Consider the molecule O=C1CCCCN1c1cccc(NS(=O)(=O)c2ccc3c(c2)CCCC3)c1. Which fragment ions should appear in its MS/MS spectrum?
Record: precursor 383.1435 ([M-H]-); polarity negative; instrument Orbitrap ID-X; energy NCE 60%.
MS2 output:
dominant [above 30% of base peak]: [188.0946 [C11H12N2O-] / 189.1023 [C11H13N2O-] / 263.1542 / 319.1806 / 383.1426 [C21H23N2O3S-]]
intermediate [5-30%]: [133.0764 [C8H9N2-] / 147.0807 / 194.0397 [C10H10O2S-] / 195.0475 [C10H11O2S-] / 220.1120 / 237.1386]
minor [below 5%]: [98.0604 [C5H8NO-]]
